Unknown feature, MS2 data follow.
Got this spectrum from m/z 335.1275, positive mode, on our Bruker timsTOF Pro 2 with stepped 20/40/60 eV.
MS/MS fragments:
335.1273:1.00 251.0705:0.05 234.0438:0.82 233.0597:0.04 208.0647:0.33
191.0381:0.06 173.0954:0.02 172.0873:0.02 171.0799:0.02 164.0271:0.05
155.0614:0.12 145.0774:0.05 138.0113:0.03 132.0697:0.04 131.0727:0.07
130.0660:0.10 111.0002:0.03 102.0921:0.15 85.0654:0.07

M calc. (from [M+H]+): 335.1275 - 1.0073 = 334.1202 Da
Taking C16H19ClN4O2 from the 76 candidates at 10 ppm (+1.7 ppm error, RDBE 9).
Product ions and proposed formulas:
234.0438 C11H9ClN3O+, loss of C5H11NO
208.0647 C10H11ClN3+, loss of C6H9NO2
191.0381 C10H8ClN2+, loss of C6H12N2O2
102.0921 C5H12NO+, loss of C11H8ClN3O
85.0654 C5H9O+, loss of C11H11ClN4O
Record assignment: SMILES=Cc1cn(-c2ccccc2Cl)nc1NC(=O)NC1CCCOC1; formula=C16H19ClN4O2
